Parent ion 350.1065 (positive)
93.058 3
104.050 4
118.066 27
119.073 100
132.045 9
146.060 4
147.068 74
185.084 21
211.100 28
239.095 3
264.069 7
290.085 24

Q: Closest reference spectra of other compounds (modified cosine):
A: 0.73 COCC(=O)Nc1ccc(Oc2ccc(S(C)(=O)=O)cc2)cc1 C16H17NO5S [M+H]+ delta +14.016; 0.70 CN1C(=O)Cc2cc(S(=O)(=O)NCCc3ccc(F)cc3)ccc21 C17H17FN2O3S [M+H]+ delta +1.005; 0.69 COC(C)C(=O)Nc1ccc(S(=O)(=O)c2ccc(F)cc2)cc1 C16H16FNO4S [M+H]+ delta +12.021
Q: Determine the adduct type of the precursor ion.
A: [M+H]+
Q: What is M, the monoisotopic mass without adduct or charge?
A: 349.0984
Q: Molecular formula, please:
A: C17H19NO5S
Q: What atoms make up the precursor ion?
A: C17H20NO5S+
Q: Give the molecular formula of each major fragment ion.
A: 290.085 C15H16NO3S+; 264.069 C13H14NO3S+; 147.068 C9H9NO+; 146.060 C9H8NO+; 132.045 C8H6NO+; 119.073 C8H9N+; 118.066 C8H8N+; 104.050 C7H6N+
Q: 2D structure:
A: c1(NC(=O)C(C)OC)ccc(Oc2ccc(S(C)(=O)=O)cc2)cc1
Q: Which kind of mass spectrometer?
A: Bruker timsTOF Pro 2
Q: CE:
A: 40 eV
Q: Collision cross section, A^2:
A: 194.7
